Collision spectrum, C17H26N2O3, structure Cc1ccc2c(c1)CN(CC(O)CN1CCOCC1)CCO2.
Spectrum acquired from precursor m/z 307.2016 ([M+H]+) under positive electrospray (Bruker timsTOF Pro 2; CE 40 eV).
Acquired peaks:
100.076   96 C5H10NO+
105.070   2 C8H9+
119.086   5 C9H11+
121.065   4 C8H9O+
135.081   5 C9H11O+
144.103   100 C7H14NO2+
147.081   7 C10H11O+
149.097   5 C10H13O+
176.108   25 C11H14NO+
187.145   6 C9H19N2O2+
220.134   20 C13H18NO2+
